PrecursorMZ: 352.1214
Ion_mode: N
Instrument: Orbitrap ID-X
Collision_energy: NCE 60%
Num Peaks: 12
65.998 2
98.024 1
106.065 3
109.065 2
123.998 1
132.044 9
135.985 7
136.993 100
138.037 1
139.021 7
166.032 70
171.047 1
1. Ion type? [M-H]-
2. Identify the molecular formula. C17H23NO5S
3. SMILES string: CCCc1cc(C(=O)OC)c(NC(=O)C2CCCCC2C(=O)O)s1
4. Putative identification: 2-({[3-(methoxycarbonyl)-5-propylthien-2-yl]amino}carbonyl)cyclohexanecarboxylic acid
